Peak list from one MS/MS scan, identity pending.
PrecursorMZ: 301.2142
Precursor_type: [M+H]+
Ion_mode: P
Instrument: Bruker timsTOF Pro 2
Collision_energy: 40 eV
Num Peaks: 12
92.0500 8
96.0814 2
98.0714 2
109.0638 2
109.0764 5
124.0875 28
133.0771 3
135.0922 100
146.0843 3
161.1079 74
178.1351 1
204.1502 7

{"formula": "C16H24N6", "smiles": "CCc1n[nH]c(C(C)N2CCN(c3cc(C)ccn3)CC2)n1", "name": "1-[1-(3-ethyl-1H-1,2,4-triazol-5-yl)ethyl]-4-(4-methylpyridin-2-yl)piperazine"}
